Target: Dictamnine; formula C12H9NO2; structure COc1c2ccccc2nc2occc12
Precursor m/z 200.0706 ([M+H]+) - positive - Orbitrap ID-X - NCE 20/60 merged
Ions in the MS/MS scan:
strong | 129.057 185.047 200.070
medium | 161.047
weak | 102.046
